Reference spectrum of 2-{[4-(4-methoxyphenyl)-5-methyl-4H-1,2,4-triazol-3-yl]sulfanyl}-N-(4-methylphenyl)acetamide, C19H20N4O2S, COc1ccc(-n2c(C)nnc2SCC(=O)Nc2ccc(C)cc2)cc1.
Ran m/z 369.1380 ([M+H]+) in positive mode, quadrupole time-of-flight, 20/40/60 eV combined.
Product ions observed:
Intense (over 30%):
262.0653 [C12H12N3O2S+] 369.1389 [C19H21N4O2S+]
Moderate (5 to 30%):
69.0450 165.0252 234.0701 [C11H12N3OS+] 264.0631
Faint (up to 5%):
150.0011 351.1286 [C19H19N4OS+]
